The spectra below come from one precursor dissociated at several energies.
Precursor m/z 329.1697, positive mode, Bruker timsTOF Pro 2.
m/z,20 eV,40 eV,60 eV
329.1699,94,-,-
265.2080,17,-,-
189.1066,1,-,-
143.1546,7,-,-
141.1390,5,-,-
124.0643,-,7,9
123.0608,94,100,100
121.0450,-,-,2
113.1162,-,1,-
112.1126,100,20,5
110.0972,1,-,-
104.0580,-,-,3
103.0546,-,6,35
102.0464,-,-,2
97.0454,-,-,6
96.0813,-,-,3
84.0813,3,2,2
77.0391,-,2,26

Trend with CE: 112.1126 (C7H14N+) dominant early, 123.0608 (C8H8F+) dominant late.
Note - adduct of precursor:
[M+H]+
Label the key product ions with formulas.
123.0608 C8H8F+, 112.1126 C7H14N+, 103.0546 C8H7+, 77.0391 C6H5+
Formula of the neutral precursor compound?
C16H25FN2O2S
Connectivity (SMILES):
Cc1ccc(CS(=O)(=O)N(C)C2CCN(C)C(C)C2)c(F)c1
